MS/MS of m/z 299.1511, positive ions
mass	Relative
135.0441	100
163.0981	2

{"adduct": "[M+H]+", "neutral_mass": "298.1430", "candidate_formulas": "C14H23N2O3P (-2.7 ppm), C16H18N4O2 (+2.8 ppm), C12H23FO7 (+3.5 ppm), C12H26O6S (-4.0 ppm); 14 CHNOPSFCl formulas within 5 ppm", "formula": "C16H18N4O2", "class": "Diazinanes / Piperazines", "smiles": "c1cnc(N2CCN(Cc3ccc4c(c3)OCO4)CC2)nc1", "name": "piribedil", "instrument": "Orbitrap ID-X", "collision_energy": "NCE 30%"}
